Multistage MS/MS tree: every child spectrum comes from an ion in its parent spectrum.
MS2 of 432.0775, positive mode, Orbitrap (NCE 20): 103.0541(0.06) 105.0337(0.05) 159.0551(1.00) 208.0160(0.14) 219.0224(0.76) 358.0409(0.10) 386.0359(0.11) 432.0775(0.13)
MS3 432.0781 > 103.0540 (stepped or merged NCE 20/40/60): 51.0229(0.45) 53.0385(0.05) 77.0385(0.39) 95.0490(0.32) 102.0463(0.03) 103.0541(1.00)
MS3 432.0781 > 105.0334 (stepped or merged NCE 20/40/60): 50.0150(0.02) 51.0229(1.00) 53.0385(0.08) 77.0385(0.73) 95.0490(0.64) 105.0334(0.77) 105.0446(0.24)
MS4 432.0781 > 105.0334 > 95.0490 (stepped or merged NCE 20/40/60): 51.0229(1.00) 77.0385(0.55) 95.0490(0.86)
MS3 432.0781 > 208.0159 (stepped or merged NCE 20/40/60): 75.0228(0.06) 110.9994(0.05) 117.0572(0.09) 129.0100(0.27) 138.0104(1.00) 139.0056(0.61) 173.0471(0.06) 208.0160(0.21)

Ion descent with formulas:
C20H19ClN3O4S+ -(C10H12N2O2S)-> C10H7ClNO2+
Adduct	[M+H]+
Formula	C20H18ClN3O4S
Smiles	CCOC(=O)CN(C(=O)CSc1nnc(-c2ccccc2)o1)c1ccc(Cl)cc1
